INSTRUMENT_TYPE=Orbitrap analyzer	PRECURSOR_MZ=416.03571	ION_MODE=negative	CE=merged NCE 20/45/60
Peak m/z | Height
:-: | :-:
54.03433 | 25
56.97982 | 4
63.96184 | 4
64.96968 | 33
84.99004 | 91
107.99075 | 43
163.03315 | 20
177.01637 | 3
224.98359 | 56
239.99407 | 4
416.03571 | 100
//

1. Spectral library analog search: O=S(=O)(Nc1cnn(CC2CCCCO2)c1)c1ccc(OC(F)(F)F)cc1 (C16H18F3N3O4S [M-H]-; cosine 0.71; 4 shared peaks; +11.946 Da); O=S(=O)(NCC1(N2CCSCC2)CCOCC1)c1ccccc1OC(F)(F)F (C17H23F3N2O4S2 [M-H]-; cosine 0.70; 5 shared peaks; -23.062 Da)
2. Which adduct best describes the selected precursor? [M-H]-
3. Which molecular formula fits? C16H14F3N3O3S2
4. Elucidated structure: s1cccc1-c1cc(CNS(=O)(=O)c2ccc(OC(F)(F)F)cc2)n(C)n1
